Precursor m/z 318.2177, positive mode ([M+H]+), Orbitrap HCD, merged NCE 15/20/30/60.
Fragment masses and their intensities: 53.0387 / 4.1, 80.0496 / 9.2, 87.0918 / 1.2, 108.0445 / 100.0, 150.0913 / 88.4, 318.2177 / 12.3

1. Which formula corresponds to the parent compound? C18H27N3O2
2. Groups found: amide, tertiary amine, pyridine, piperazine
3. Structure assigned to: 1-CYCLOBUTANECARBONYL-4-[(6-PROPOXYPYRIDIN-3-YL)METHYL]PIPERAZINE
4. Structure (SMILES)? C1CCC1C(=O)N1CCN(Cc2ccc(OCCC)nc2)CC1
